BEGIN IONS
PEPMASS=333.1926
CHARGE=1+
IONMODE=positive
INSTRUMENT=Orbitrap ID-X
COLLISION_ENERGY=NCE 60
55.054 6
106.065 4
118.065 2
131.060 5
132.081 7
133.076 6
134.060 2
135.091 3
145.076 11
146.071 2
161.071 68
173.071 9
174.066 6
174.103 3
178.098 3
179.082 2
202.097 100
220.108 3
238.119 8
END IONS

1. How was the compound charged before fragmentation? [M+H]+
2. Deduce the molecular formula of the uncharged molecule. C17H24N4O3
3. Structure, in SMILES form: CC(=O)NCC1CCn2ncc(C(=O)N3CCOCC34CC4)c2C1
